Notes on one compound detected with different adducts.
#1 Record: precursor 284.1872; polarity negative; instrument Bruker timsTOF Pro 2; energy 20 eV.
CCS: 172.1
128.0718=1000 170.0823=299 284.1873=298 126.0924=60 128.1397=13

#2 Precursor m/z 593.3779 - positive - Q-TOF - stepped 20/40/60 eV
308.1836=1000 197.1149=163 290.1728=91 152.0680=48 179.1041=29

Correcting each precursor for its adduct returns 285.1945 from 284.1872 as [M-H]-; 285.1943 from 593.3779 as [2M+Na]+.
1. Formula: C15H27NO4
2. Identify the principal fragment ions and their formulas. from the [2M+Na]+ precursor, 308.1836 C15H27NNaO4+, 290.1728 C15H25NNaO3+, 152.0680 C6H11NNaO2+
3. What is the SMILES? CCCC(O)(CCC)CC(=O)N1CCCCC1C(=O)O
